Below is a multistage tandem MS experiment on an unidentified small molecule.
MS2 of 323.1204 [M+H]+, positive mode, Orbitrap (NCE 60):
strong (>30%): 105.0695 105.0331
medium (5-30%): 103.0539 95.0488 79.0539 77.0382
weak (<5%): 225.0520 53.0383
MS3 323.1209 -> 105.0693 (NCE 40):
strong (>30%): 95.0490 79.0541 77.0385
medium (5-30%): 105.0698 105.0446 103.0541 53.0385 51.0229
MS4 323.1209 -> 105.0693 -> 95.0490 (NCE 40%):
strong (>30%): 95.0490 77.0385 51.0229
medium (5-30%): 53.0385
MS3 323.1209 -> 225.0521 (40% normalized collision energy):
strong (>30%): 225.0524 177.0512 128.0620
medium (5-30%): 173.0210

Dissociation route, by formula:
C19H19N2OS+ -(C11H10N2OS)-> C8H9+
Q: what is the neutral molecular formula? C19H18N2OS. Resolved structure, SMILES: Cc1csc(=NC(=O)c2ccccc2)n1CCc1ccccc1.
